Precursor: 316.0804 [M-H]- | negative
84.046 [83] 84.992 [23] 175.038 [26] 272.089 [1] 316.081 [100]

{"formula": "C14H14F3NO4", "groups": "carboxylic acid; amide; benzene ring; trifluoromethyl", "smiles": "O=C(O)C1(C(=O)NCCc2ccccc2OC(F)(F)F)CC1", "instrument": "Bruker timsTOF Pro 2", "collision_energy": "20 eV", "ccs": "170.4"}
